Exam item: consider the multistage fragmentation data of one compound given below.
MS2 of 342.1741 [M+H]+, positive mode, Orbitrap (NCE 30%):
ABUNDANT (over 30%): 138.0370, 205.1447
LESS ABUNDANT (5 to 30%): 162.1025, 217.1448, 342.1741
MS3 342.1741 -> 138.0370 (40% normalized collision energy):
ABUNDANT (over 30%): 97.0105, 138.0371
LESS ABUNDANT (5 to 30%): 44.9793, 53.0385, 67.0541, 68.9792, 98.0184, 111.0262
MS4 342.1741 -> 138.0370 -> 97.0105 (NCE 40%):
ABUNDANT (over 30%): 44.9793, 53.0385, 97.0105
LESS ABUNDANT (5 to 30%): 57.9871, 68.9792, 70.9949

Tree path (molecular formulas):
C18H24N5S+ -(C11H16N4)-> C7H8NS+ -(C2H3N)-> C5H5S+
1. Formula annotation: C18H23N5S
2. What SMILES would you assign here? c1cc(N2CCN(Cc3nc4c(s3)CCC4)CC2)nnc1C1CC1
